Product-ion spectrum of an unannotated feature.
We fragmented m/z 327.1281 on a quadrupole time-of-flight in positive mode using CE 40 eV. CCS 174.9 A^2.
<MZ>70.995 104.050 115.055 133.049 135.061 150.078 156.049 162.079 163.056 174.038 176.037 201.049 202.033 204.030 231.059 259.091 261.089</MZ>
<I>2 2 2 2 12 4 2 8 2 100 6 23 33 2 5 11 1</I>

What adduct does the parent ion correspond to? [M+H]+. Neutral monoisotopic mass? 326.1201. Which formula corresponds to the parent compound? C17H18N4OS. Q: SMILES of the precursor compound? O=C(Cc1csc(-c2ccccc2)n1)NCCCn1ccnc1.
